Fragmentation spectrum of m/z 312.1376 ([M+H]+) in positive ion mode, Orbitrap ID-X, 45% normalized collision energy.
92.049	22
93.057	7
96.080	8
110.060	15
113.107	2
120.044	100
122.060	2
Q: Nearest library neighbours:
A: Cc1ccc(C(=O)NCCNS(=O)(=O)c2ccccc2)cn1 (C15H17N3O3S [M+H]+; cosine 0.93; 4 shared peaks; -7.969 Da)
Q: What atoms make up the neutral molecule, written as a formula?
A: C14H21N3O3S
Q: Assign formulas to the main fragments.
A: 120.044 C7H6NO+; 110.060 C6H8NO+; 96.080 C6H10N+; 93.057 C6H7N+; 92.049 C6H6N+
Q: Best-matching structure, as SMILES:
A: Cc1ncccc1C(=O)NCC1CCN(S(C)(=O)=O)CC1
